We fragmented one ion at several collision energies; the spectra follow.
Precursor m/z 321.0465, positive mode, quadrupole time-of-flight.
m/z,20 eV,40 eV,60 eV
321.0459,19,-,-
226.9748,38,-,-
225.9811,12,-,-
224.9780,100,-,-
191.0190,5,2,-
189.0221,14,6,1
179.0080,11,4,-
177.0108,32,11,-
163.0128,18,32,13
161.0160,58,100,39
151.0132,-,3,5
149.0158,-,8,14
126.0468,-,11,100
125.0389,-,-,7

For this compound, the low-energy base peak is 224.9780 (C10H6ClO2S+) and the high-energy base peak is 126.0468 (C10H6+).
Adduct	[M+H]+
Fragments	224.9780 C10H6ClO2S+, 161.0160 C10H6Cl+, 126.0468 C10H6+
Formula	C15H13ClN2O2S
Smiles	Cc1cc(C)n(S(=O)(=O)c2ccc(Cl)c3ccccc23)n1
Name	1-[(4-chloronaphthalen-1-yl)sulfonyl]-3,5-dimethyl-1H-pyrazole
